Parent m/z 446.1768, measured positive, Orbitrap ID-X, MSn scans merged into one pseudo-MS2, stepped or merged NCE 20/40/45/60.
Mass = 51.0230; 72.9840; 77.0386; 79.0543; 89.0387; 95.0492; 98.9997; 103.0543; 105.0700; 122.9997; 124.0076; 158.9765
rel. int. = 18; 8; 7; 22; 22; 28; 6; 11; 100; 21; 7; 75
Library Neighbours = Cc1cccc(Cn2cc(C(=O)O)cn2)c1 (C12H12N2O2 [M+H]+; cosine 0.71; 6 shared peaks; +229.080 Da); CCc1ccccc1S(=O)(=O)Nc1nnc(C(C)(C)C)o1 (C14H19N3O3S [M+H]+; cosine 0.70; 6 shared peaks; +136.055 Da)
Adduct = [M+H]+
Candidate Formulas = C14H23F4N7O5 (-0.4 ppm), C17H28ClF4N5S (+1.2 ppm), C24H29Cl2N3O (+1.7 ppm), C16H27ClF3N5O4 (-1.9 ppm), C19H31N3O5S2 (-2.2 ppm); 89 CHNOPSFCl formulas within 5 ppm
Formula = C24H29Cl2N3O
Fragments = 158.9765 C7H5Cl2+, 105.0700 C8H9+, 95.0492 C6H7O+
Smiles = Cc1ccc(CNC(=O)N2CCCC3(CCN(Cc4ccc(Cl)c(Cl)c4)C3)C2)cc1
